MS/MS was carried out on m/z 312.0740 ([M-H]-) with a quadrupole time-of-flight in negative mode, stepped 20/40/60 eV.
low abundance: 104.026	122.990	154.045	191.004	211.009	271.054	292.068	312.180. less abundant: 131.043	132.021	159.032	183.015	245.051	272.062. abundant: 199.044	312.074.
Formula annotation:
C12H13F2N5OS
Key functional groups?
amide; pyrazole
Name:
5-(difluoromethyl)-1-methyl-N-[3-(1-methylcyclopropyl)-1,2,4-thiadiazol-5-yl]-1H-pyrazole-4-carboxamide
Deduced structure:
Cn1ncc(C(=O)Nc2nc(C3(C)CC3)ns2)c1C(F)F
